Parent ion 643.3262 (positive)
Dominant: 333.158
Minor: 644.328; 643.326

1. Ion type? [2M+Na]+
2. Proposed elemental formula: C19H22N2O2
3. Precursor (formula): C38H44N4NaO4+
4. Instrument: Bruker timsTOF Pro 2
5. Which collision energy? 20 eV
6. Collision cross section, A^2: 262.4
